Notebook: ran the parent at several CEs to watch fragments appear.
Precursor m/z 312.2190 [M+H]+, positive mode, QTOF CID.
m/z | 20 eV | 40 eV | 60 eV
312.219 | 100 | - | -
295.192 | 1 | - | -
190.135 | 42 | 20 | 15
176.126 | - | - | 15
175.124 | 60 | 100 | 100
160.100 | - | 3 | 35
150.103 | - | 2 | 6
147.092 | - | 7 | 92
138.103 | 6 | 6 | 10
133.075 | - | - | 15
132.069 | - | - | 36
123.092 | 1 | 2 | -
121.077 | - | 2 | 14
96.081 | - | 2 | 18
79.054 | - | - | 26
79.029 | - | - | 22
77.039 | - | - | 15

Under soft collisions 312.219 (C18H26N5+) leads; under hard collisions 175.124 (C11H15N2+) leads.
Which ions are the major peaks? 190.135 C11H16N3+, 175.124 C11H15N2+, 160.100 C10H12N2+, 147.092 C9H11N2+, 132.069 C8H8N2+, 121.077 C7H9N2+, 79.029 C4H3N2+
Identify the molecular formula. C18H25N5
Give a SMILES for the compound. CC(C)c1nccc(N2CCCC2c2nc3c([nH]2)CCCC3)n1
